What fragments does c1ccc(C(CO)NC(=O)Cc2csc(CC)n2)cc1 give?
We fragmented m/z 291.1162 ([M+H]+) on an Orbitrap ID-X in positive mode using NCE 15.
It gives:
120.0808 8 C8H10N+
121.0648 11 C8H9O+
126.0373 7 C6H8NS+
153.0480 27 C7H9N2S+
154.0321 7 C7H8NOS+
171.0588 27 C7H11N2OS+
172.0428 11
273.1060 100 C15H17N2OS+
274.0899 3 C15H16NO2S+
291.1166 15 C15H19N2O2S+
